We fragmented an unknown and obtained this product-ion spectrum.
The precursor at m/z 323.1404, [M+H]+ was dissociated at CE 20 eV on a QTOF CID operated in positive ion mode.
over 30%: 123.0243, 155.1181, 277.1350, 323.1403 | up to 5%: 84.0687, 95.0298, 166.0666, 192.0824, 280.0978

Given [M+H]+, one obtains M = 323.1404 - 1.0073 = 322.1331 Da.
With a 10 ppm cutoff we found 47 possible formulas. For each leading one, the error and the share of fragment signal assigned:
C16H19FN2O4 +0.7 ppm, 100%
C17H15FN6 -3.4 ppm, 100%
C9H16F2N8O3 +5.5 ppm, 100%
NOTE: C16H19FN2O4 and C17H15FN6 tie on coverage -> reporting C16H19FN2O4 (+0.7 ppm, RDBE 8)
Fragments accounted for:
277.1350 C15H18FN2O2+, loss of formic acid (or H2O + CO) (CH2O2)
192.0824 C11H11FNO+, loss of C5H9NO3
166.0666 C9H9FNO+, loss of C7H11NO3
155.1181 C8H15N2O+, loss of C8H5FO3
123.0243 C7H4FO+, loss of C9H16N2O3
The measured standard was 3-[4-(4-fluorobenzoyl)piperazin-1-yl]oxolane-3-carboxylic acid (C16H19FN2O4), SMILES O=C(c1ccc(F)cc1)N1CCN(C2(C(=O)O)CCOC2)CC1.
